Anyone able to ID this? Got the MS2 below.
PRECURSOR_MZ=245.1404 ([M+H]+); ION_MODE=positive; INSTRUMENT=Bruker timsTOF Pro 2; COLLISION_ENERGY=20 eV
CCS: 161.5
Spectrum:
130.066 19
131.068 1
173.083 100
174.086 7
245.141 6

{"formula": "C13H16N4O", "smiles": "CC(C)(O)Cn1nnnc1C=Cc1ccccc1"}
